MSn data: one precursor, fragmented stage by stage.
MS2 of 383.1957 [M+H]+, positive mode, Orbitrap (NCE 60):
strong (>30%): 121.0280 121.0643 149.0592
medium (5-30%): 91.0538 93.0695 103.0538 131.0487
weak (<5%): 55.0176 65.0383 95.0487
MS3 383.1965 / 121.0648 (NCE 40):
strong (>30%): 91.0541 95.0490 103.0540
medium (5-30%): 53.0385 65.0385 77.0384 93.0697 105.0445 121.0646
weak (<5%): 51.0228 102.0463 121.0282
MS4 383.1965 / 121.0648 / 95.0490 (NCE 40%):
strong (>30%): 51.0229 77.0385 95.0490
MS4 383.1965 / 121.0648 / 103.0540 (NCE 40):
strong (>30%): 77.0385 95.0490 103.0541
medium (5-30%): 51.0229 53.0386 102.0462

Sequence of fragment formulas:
C22H27N2O4+, minus C14H18N2O3 gives C8H9O+, minus C2H2 gives C6H7O+
C22H27N2O4+, minus C14H18N2O3 gives C8H9O+, minus H2O gives C8H7+
Candidate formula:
C22H26N2O4
Any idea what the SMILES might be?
CCOc1ccccc1C(=O)N1CCCC1C(=O)NCCc1ccc(O)cc1
